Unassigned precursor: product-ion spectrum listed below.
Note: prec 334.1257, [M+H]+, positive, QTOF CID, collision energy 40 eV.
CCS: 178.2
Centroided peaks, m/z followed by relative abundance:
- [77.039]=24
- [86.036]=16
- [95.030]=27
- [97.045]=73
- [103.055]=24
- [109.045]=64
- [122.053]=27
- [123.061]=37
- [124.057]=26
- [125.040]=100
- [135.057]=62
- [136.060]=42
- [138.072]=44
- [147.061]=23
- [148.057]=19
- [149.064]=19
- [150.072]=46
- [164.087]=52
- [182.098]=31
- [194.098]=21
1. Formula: C18H17F2NO3
2. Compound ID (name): 2-(2-fluorophenoxy)-1-[2-(4-fluorophenyl)morpholin-4-yl]ethan-1-one
3. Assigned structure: O=C(COc1ccccc1F)N1CCOC(c2ccc(F)cc2)C1
